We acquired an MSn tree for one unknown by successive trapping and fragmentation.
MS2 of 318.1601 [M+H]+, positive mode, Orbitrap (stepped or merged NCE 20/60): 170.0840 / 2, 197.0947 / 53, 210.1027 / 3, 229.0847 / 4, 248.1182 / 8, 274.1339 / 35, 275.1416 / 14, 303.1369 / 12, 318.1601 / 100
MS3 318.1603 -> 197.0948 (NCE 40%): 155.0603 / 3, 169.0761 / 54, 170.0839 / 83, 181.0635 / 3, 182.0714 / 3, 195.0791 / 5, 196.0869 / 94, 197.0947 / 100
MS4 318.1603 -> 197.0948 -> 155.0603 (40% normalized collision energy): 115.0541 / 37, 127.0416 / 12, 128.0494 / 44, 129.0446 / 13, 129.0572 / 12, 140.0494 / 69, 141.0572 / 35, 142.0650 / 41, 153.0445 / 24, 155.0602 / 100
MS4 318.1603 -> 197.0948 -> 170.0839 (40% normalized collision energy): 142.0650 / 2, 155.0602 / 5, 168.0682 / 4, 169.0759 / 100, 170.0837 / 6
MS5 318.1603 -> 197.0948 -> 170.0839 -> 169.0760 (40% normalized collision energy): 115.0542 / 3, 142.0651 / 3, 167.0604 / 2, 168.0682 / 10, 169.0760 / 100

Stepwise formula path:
C20H20N3O+ -(C8H9O)-> C12H11N3+ -(C2H4N)-> C10H7N2+
C20H20N3O+ -(C8H9O)-> C12H11N3+ -(CHN)-> C11H10N2+ -(H)-> C11H9N2+
Molecular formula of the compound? C20H19N3O. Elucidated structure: COc1ccc(N2C(C)=Nc3ccc(C)c4nc(C)cc2c34)cc1.
